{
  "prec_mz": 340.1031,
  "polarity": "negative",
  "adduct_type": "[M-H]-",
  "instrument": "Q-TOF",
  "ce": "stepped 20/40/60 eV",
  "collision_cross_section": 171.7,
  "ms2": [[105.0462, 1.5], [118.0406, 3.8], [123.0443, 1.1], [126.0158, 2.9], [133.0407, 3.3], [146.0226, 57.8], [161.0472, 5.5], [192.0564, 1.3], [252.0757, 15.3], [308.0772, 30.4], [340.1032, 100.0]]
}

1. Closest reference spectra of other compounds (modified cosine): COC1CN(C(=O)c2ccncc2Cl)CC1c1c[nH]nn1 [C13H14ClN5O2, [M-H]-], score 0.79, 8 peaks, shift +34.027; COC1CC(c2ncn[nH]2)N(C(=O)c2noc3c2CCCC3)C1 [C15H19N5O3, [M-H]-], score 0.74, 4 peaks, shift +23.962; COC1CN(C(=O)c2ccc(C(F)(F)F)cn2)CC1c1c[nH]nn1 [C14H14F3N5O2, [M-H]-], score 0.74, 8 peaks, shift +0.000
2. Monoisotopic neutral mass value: 341.1100
3. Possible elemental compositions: C14H14F3N5O2 (+1.2 ppm), C11H24ClN5OS2 (-2.1 ppm), C13H19ClF3N3O2 (-4.1 ppm), C17H13F2N5O (+4.6 ppm); 67 CHNOPSFCl formulas within 10 ppm
4. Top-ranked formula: C14H14F3N5O2
5. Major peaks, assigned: 308.0772 C13H9F3N5O-; 161.0472 C7H5N4O-; 146.0226 C6H3F3N-; 133.0407 C7H5N2O-; 118.0406 C6H4N3-
6. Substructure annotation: amide, methoxy, pyridine, pyrrolidine, trifluoromethyl
7. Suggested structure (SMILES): n1ccc(C(=O)N2CC(OC)C(c3c[nH]nn3)C2)c(C(F)(F)F)c1
